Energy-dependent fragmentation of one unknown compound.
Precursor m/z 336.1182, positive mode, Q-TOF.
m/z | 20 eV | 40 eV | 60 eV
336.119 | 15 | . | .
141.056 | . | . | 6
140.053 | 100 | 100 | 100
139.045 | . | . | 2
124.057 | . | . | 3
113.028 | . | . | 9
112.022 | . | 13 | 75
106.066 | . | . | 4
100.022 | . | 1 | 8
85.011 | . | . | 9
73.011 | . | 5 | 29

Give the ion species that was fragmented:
[M+H]+
Give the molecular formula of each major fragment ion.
140.053 C7H10NS+; 112.022 C5H6NS+
Provide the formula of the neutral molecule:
C16H18FN3O2S
Structure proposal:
CCC(NC(=O)C(=O)Nc1ccc(C)cc1F)c1ncc(C)s1
Compound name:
N'-(2-fluoro-4-methylphenyl)-N-[1-(5-methyl-1,3-thiazol-2-yl)propyl]ethanediamide
